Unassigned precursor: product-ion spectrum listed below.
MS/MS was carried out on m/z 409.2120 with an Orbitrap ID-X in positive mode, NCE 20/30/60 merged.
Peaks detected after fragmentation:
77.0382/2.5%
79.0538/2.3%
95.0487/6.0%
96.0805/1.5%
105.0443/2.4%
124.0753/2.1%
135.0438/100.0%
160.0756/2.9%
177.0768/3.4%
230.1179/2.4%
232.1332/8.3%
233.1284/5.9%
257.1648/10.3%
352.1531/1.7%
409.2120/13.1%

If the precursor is [M+H]+, then M = 409.2120 - 1.0073 = 408.2047 Da.
For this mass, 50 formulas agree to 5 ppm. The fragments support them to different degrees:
C24H28N2O4 -0.5 ppm, 98%
C19H29ClN6O2 +1.6 ppm, 100%
C18H29N6O3P +2.1 ppm, 100%
C17H25FN8O3 +3.3 ppm, 100%
Tied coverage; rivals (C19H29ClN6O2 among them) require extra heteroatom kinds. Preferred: C24H28N2O4, -0.5 ppm, RDBE 12.
Assign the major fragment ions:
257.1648 C16H21N2O+, loss of C8H8O3
233.1284 C13H17N2O2+, loss of C11H12O2
232.1332 C14H18NO2+, loss of C10H11NO2
135.0438 C8H7O2+, loss of C16H22N2O2; methylenedioxybenzyl or methoxybenzoyl
95.0487 C6H7O+, loss of C18H22N2O3
Bond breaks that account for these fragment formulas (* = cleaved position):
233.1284 *NC(=O)c1ccccc1OCC1CCN(*)CC1
232.1332 *CC1CCN(C(=O)c2ccccc2OC)CC1
135.0438 *C(=O)c1ccccc1OC
The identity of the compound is COc1ccccc1C(=O)N1CCC(COc2ccccc2C(=O)NC2CC2)CC1, formula C24H28N2O4.
